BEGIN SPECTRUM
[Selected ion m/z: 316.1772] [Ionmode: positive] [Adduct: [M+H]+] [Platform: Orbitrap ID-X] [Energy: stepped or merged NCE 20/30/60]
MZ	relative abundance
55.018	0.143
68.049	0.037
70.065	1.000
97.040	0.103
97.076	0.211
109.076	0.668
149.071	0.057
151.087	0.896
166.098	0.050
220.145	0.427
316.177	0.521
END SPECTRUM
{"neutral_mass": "315.1695", "precursor_ion": "C16H22N5O2+", "fragments": "220.145 C12H18N3O+; 151.087 C8H11N2O+; 149.071 C8H9N2O+; 109.076 C6H9N2+; 97.076 C5H9N2+; 97.040 C4H5N2O+; 70.065 C4H8N+; 55.018 C3H3O+", "diagnostic_ions": "70.065 = pyrrolinium (proline/pyrrolidine immonium)", "formula": "C16H21N5O2", "rdbe": "9", "groups": "amide, pyrrolidine, pyrazole", "smiles": "Cc1n[nH]c(C)c1CCC(=O)N1CCC(Oc2cccnn2)C1"}
